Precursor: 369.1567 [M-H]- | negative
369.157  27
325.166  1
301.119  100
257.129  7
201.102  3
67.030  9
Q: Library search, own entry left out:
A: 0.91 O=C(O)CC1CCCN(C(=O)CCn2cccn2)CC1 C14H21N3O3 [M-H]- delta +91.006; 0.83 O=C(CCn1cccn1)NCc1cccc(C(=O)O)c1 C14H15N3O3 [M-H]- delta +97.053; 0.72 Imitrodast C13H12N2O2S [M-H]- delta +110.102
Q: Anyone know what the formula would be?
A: C19H22N4O4
Q: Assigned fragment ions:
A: 301.119 C16H17N2O4-, 257.129 C15H17N2O2-, 67.030 C3H3N2-
Q: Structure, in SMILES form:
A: O=C(CCn1ccnc1)Nc1cccc(C(=O)N2CCCCC2C(=O)O)c1
Q: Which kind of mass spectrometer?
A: Orbitrap ID-X
Q: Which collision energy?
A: 20% (normalized)
